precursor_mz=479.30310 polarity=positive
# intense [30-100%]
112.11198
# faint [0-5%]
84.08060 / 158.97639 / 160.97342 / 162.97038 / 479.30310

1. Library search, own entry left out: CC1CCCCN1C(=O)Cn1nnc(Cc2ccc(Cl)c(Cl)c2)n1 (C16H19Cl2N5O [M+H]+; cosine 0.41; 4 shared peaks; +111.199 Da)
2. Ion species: [M+H]+
3. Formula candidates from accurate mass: C22H43ClF4N2O2 (+1.9 ppm), C19H43N8O2PS (-1.9 ppm), C28H38F4N2 (-2.7 ppm), C28H38N4O3 (+3.0 ppm); 47 CHNOPSFCl formulas within 5 ppm
4. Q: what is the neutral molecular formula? C28H38N4O3
5. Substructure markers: 84.08060 = tetrahydropyridinium (piperidine type)
6. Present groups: methoxy; tertiary amine; benzene ring; pyridine; piperidine; pyrrolidine; furan
7. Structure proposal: COc1cc2c(NC3CCN(C)CC3)cc(-c3ccc(C)o3)nc2cc1OCCCN1CCCC1
8. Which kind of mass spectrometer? Orbitrap ID-X
9. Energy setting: NCE 30
